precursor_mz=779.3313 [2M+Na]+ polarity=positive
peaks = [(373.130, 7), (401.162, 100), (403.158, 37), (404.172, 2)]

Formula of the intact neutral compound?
C20H27ClN2O3
Which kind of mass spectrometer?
Bruker timsTOF Pro 2
Energy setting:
60 eV
Collision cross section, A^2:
275.5
